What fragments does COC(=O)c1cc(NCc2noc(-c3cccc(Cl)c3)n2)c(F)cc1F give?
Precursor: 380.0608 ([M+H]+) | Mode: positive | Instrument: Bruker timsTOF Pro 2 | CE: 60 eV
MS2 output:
# mid (5-30%)
138.994, 168.027 [C8H4F2NO+], 113.021 [C6H3F2+], 121.009 [C7H2FO+], 120.026, 138.011, 93.014 [C6H2F+], 75.025
# high (above 30% of base peak)
140.031 [C7H4F2N+], 111.000, 200.053 [C9H8F2NO2+]
